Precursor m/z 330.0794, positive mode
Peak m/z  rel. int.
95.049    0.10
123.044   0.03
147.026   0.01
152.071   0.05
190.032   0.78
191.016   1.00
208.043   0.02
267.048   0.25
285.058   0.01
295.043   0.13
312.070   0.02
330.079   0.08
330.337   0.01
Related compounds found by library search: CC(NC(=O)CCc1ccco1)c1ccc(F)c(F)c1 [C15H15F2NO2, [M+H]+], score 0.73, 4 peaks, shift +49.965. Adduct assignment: [M+H]+. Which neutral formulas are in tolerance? C17H15NO4S (-0.2 ppm), C20H12ClN3 (+0.5 ppm), C10H17F6NS2 (+4.4 ppm); 37 CHNOPSFCl formulas within 5 ppm. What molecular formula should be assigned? C17H15NO4S. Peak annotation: 267.048 C16H11O2S+; 191.016 C10H7O2S+; 190.032 C10H8NOS+. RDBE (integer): 11. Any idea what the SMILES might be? Cc1ccc(CC(=O)NCc2c(C(=O)O)sc3ccccc23)o1. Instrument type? Orbitrap ID-X. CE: NCE 15.
